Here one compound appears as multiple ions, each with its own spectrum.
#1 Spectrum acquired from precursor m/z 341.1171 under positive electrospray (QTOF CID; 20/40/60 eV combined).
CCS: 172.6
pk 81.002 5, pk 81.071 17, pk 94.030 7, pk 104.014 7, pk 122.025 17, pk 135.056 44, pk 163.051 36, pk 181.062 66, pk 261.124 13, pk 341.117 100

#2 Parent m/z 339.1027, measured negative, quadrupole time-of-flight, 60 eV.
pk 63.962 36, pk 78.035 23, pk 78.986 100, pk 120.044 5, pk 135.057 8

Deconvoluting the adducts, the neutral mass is 340.1098 from 341.1171 as [M+H]+; 340.1100 from 339.1027 as [M-H]-.
From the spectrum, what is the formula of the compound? C15H20N2O5S. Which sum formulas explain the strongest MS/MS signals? from the [M-H]- precursor, 135.057 C7H7N2O-; 120.044 C7H6NO-; 78.986 CH3O2S-; 78.035 C5H4N-; 63.962 O2S-. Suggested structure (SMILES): CN(C(=O)c1cccc(C(=O)O)n1)C1CCCCC1S(C)(=O)=O.
